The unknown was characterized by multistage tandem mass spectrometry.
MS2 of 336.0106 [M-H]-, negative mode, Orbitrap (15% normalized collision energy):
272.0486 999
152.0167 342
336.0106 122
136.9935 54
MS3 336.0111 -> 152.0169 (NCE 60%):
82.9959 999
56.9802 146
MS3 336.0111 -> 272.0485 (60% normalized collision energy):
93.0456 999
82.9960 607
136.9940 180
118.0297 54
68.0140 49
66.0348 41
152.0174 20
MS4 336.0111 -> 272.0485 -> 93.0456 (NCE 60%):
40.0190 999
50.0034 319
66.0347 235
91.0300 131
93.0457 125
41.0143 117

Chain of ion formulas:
C13H10N3O4S2- -(C6H4N2O3S)-> C7H6NOS-
C13H10N3O4S2- -(O2S)-> C13H10N3O2S- -(C8H5NO2S)-> C5H5N2-
{"formula": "C13H11N3O4S2", "smiles": "CN1C(C(=O)Nc2ccccn2)=C(O)c2sccc2S1(=O)=O", "name": "tenoxicam"}
